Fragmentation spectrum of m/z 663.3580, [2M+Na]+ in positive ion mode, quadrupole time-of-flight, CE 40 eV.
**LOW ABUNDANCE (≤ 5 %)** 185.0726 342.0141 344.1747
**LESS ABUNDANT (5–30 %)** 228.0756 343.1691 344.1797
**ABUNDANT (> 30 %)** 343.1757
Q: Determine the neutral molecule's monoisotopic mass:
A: 320.1848
Q: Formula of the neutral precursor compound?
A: C16H24N4O3
Q: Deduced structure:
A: C(=O)(CCNC(=O)N1CC(C)OC(C)C1)Nc1ccc(C)cn1
